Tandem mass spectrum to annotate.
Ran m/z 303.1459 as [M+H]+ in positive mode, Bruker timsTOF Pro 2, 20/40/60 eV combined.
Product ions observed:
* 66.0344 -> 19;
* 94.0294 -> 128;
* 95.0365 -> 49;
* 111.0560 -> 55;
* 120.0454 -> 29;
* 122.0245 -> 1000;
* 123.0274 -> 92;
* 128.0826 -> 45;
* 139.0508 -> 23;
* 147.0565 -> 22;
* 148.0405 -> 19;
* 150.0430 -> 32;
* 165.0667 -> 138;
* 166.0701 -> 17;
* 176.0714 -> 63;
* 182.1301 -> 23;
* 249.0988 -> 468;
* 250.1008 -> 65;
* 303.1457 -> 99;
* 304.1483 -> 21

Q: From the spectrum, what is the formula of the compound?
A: C15H18N4O3
Q: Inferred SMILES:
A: Cc1noc(C(C)NC(=O)c2ccc(OCC3CC3)nc2)n1
Q: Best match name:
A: 6-(cyclopropylmethoxy)-N-[1-(3-methyl-1,2,4-oxadiazol-5-yl)ethyl]pyridine-3-carboxamide
